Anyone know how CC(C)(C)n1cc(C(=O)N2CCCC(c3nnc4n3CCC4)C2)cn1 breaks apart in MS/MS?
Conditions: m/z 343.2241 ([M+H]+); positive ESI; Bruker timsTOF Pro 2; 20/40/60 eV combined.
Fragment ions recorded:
big peaks, 30-100%: 95.025	343.224
mid-size peaks, 5-30%: 193.145	287.162	151.087	176.119	219.124	164.119
small peaks, 0-5%: 136.088
